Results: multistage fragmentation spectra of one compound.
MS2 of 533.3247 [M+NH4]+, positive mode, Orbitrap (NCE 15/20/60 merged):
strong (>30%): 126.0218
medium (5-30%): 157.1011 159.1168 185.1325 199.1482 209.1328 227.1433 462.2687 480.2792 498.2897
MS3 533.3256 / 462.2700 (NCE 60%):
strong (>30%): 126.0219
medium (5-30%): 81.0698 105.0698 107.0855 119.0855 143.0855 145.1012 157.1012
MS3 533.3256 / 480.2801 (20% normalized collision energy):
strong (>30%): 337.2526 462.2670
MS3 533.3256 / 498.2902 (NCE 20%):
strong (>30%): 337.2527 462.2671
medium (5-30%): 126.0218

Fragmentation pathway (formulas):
C26H49N2O7S+, minus H9NO3 gives C26H40NO4S+
C26H49N2O7S+, minus H7NO2 gives C26H42NO5S+
C26H49N2O7S+, minus H5NO gives C26H44NO6S+
Q: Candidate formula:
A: C26H45NO7S
Q: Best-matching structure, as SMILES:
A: CC(CCC(=O)NCCS(=O)(=O)O)C1CCC2C3C(O)CC4CC(O)CCC4(C)C3CC(O)C12C
